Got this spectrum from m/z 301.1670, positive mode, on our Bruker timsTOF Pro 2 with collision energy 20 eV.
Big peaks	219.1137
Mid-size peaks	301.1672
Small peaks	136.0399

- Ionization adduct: [M+H]+
- Empirical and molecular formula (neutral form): C16H20N4O2
- What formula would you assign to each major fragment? 219.1137 C12H15N2O2+
- What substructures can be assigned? amide; methoxy; pyridine; pyrrolidine; imidazole
- Resolved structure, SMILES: COc1ccc(C(=O)N2CCCC2Cn2ccnc2C)cn1
